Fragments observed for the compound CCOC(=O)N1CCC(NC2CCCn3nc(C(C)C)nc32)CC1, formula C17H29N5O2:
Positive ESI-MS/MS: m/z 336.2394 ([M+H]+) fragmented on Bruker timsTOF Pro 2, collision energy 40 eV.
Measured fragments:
- Abundant (above 30% of base peak): 110.097 [C7H12N+]	164.119 [C9H14N3+]
- Less abundant (5-30%): 68.050 [C4H6N+]	84.081 [C5H10N+]	97.076 [C5H9N2+]	122.072 [C6H8N3+]	128.071 [C6H10NO2+]	225.160 [C12H21N2O2+]
- Low abundance (below 5%): 95.061 [C5H7N2+]	112.112 [C7H14N+]	156.103 [C8H14NO2+]
CCS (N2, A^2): 178.5
